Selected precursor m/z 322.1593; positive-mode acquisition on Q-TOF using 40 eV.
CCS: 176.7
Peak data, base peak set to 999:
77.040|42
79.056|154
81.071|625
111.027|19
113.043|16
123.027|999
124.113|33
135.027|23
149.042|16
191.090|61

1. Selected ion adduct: [M+H]+
2. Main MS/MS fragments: 191.090 C12H15S+, 124.113 C8H14N+, 123.027 C7H7S+, 81.071 C6H9+, 79.056 C6H7+, 77.040 C6H5+
3. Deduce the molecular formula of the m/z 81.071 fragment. C6H9+
4. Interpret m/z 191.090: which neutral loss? C4H9N3O2
5. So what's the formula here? C16H23N3O2S
6. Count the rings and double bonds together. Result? 7
7. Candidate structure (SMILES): CC(NCC1(Sc2ccccc2)CCCC1)C(=O)NC(N)=O
